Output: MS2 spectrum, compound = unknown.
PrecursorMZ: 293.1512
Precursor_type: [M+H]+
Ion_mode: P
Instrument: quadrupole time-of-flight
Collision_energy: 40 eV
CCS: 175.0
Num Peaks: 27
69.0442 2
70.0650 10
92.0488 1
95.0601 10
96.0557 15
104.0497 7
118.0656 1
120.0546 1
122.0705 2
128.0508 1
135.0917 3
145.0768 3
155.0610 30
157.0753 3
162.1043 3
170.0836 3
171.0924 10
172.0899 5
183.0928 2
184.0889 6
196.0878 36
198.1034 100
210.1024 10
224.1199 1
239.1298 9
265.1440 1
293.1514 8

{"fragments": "210.1024 C13H12N3+; 198.1034 C12H12N3+; 196.0878 C12H10N3+; 184.0889 C11H10N3+; 155.0610 C10H7N2+; 96.0557 C4H6N3+; 95.0601 C5H7N2+", "formula": "C16H16N6", "rdbe": "12", "smiles": "Cc1nnc2n1CCN(c1ccnc(-c3ccccc3)n1)C2"}
